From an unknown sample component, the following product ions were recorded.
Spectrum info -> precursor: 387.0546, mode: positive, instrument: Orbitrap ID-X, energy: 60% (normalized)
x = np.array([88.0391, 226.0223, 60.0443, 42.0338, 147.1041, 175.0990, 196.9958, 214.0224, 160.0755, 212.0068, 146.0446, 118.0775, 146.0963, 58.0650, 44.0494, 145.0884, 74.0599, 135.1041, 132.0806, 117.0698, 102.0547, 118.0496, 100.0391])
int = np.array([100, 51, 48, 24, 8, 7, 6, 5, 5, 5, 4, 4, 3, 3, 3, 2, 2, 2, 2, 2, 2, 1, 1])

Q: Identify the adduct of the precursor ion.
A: [M+H]+
Q: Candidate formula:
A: C15H19BrN2O5
Q: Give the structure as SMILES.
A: Cc1cc(C)c(NC(=O)CN(CC(=O)O)CC(=O)O)c(C)c1Br
Q: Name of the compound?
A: Mebrofenin
